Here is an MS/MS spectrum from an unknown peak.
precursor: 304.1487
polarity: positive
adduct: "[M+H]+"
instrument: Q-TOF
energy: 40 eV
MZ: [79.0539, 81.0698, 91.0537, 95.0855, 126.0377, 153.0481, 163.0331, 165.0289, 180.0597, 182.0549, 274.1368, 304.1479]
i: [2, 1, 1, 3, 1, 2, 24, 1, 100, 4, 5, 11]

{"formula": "C16H21N3OS", "smiles": "Cc1sc2ncnc(NC3CCC4(CC3)COC4)c2c1C"}
